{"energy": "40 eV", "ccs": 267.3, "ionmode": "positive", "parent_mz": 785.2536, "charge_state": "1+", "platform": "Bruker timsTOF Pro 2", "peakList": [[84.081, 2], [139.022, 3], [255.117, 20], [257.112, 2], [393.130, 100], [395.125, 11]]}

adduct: [2M+H]+
formula: C19H24N2O3S2
diagnostic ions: 84.081 = tetrahydropyridinium (piperidine type)
rdbe: 9
smiles: Cc1ccc(S(=O)(=O)N2CCCCC2)cc1NC(=O)CCc1ccsc1
